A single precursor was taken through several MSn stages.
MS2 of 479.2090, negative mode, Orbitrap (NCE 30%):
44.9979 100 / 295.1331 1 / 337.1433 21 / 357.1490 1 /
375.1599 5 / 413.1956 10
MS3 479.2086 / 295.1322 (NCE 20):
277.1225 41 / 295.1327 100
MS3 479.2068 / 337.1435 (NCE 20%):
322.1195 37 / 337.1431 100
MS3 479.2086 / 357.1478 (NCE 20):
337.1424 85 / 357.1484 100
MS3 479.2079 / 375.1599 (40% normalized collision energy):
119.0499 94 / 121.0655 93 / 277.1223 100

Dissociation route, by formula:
C25H32FO8-, minus C6H13FO5 gives C19H19O3-
C25H32FO8-, minus C4H11FO4 gives C21H21O4-
How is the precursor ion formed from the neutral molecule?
[M+HCOO]-
What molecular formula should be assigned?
C24H31FO6
SMILES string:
CC1(C)OC2CC3C4CCC5=CC(=O)C=CC5(C)C4(F)C(O)CC3(C)C2(C(=O)CO)O1
Which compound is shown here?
Triamcinolone acetonide
